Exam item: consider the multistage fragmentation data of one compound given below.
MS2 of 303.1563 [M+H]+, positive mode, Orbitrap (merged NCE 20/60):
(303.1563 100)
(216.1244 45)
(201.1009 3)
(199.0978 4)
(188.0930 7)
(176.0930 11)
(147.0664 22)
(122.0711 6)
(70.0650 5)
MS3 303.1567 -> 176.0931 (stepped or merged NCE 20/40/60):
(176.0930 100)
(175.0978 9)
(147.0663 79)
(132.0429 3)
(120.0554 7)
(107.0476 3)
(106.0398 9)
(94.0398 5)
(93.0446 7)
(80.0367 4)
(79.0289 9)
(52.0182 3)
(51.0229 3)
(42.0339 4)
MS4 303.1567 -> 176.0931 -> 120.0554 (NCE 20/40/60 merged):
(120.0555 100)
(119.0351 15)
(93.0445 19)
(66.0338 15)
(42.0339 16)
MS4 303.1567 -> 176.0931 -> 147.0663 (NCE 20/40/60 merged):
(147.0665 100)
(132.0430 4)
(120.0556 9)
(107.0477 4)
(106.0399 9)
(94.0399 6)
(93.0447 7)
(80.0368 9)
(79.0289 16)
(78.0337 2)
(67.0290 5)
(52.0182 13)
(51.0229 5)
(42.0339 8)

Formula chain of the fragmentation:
C14H19N6O2+ -(C6H9NO2)-> C8H10N5+ -(C2H4N2)-> C6H6N3+
C14H19N6O2+ -(C6H9NO2)-> C8H10N5+ -(CH3N)-> C7H7N4+
Top-ranked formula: C14H18N6O2
Output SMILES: Cc1nc(N2CCC(N3CCOC3=O)C2)c2cnn(C)c2n1
